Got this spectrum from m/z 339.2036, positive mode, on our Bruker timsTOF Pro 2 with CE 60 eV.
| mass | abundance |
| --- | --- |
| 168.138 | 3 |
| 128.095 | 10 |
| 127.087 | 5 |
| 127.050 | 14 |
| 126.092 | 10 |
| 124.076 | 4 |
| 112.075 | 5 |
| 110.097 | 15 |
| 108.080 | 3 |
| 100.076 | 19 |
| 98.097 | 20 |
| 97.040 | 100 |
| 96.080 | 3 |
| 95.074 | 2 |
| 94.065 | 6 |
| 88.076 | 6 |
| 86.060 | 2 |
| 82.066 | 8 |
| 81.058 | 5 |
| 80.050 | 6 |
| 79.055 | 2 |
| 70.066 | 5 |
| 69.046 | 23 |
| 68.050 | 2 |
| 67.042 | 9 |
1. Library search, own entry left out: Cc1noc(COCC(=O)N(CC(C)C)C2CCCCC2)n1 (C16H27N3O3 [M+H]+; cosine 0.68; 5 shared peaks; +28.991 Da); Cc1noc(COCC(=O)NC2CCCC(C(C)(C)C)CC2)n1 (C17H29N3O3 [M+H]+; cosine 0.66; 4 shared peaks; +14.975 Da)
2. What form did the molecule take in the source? [M+H]+
3. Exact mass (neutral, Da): 338.1954
4. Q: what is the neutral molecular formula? C16H26N4O4
5. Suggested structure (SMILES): c1(COCC(=O)N2CC(CC)C(N3CCOCC3)C2)nc(C)no1
